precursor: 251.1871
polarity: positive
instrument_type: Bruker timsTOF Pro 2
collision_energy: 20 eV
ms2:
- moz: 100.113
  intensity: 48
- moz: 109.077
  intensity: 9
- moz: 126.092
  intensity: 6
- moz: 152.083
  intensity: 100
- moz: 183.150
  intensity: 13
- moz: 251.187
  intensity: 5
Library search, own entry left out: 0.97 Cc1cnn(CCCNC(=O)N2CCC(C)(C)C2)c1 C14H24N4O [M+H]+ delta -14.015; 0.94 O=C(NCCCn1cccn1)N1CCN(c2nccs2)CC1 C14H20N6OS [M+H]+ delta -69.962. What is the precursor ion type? [M+H]+. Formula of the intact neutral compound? C13H22N4O. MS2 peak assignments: 183.150 C10H19N2O+, 152.083 C7H10N3O+, 100.113 C6H14N+. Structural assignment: n1cccn1CCCNC(=O)N1CCC(C)CC1.
